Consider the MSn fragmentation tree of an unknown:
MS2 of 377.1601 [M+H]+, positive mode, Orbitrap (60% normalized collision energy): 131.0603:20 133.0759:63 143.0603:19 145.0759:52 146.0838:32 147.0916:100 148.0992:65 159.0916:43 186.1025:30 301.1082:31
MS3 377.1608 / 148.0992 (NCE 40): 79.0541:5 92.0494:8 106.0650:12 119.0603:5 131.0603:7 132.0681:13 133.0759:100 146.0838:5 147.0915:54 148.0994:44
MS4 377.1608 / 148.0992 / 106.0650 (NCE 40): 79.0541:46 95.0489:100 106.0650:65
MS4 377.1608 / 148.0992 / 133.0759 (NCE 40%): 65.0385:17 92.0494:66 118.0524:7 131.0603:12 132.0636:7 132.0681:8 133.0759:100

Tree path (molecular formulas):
C21H21N4O3+, minus C12H9N2O3 gives C9H12N2+, minus C2H4N gives C7H8N+
C21H21N4O3+, minus C12H9N2O3 gives C9H12N2+, minus CH3 gives C8H9N2+
Elemental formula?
C21H20N4O3
Suggested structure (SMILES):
COC(=O)c1cc(C(=O)N2CCN(C)c3ccccc32)n(-c2ccccc2)n1
